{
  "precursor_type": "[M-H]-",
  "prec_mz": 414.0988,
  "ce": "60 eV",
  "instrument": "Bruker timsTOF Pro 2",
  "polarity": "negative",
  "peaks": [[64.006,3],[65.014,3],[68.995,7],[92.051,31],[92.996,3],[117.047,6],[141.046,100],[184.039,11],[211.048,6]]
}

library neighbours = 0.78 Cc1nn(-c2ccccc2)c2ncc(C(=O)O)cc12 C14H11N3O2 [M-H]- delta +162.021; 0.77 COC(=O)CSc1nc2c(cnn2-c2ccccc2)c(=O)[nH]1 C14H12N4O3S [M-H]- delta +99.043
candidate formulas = C20H13F4N5O (+1.1 ppm), C12H24Cl2N7O3P (+1.3 ppm), C13H20ClF2N5O6 (-2.3 ppm), C18H18FN7S2 (+2.8 ppm), C14H24ClFN3O6P (-3.5 ppm); 199 CHNOPSFCl formulas within 10 ppm
formula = C20H13F4N5O
fragments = 211.048 C10H6F3N2-; 141.046 C9H5N2-; 92.051 C6H6N-; 68.995 CF3-
smiles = O=C(Nc1ccc(-n2cccn2)c(F)c1)c1cnn(-c2ccccc2)c1C(F)(F)F
